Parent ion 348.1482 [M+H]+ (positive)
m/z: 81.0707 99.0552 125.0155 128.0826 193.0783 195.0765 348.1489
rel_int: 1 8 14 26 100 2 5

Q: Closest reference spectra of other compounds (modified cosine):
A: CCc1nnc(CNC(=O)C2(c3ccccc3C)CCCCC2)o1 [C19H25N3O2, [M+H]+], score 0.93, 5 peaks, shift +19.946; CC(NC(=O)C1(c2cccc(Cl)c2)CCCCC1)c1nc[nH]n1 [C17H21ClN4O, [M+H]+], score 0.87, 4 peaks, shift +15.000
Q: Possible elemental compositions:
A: C18H22ClN3O2 (+2.5 ppm), C13H20ClF2N7 (-7.9 ppm), C11H18F5N5O2 (+8.2 ppm); 65 CHNOPSFCl formulas within 10 ppm
Q: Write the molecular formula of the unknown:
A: C18H22ClN3O2
Q: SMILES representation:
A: CCc1nnc(CNC(=O)C2(c3ccc(Cl)cc3)CCCCC2)o1
Q: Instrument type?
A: Bruker timsTOF Pro 2
Q: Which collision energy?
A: 20 eV
Q: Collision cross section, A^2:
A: 260.3
